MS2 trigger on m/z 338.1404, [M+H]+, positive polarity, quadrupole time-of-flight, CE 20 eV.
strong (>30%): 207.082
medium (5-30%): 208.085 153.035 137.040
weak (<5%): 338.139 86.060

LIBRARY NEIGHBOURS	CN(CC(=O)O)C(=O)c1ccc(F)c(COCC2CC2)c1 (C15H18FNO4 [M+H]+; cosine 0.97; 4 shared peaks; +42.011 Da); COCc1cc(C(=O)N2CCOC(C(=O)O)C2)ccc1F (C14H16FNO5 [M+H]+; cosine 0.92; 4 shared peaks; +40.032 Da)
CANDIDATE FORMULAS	C12H23F4NO3S (-1.0 ppm), C17H20FNO5 (+1.7 ppm), C16H21FN3O2P (-7.2 ppm), C12H24Cl2F3N3 (+9.4 ppm); 54 CHNOPSFCl formulas within 10 ppm
FORMULA	C17H20FNO5
FRAGMENTS	207.082 C12H12FO2+, 153.035 C8H6FO2+, 137.040 C8H6FO+
SMILES	O=C(O)C1COCCN1C(=O)c1ccc(F)c(COCC2CC2)c1
NAME	4-{3-[(cyclopropylmethoxy)methyl]-4-fluorobenzoyl}morpholine-3-carboxylic acid
